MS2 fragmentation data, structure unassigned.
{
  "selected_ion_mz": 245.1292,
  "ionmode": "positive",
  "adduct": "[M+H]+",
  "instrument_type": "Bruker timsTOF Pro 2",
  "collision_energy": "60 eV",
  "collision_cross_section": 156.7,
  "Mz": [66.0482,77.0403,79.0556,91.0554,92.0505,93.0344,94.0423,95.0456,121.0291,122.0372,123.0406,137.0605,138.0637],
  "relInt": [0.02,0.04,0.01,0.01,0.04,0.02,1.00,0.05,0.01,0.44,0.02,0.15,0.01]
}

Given [M+H]+, one obtains M = 245.1292 - 1.0073 = 244.1219 Da.
formula_candidates=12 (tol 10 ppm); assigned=C14H16N2O2; error=+3.1 ppm; rdbe=8
Taking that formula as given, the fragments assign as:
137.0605 C8H9O2+, loss of C6H8N2
122.0372 C7H6O2+, loss of C7H11N2
94.0423 C6H6O+, loss of C8H11N2O
92.0505 C6H6N+, loss of C8H11NO2
77.0403 C6H5+, loss of C8H12N2O2; phenyl
Substructure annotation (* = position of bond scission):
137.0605 *Cc1ccc(OC)c(O)c1
122.0372 *c1ccc(OC)c(O)c1
94.0423 *c1ccc(*)c(O)c1
92.0505 *c1ccc(C)cn1
This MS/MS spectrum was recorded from c1cc(OC)c(O)cc1CNc1ccc(C)cn1, which has the formula C14H16N2O2.
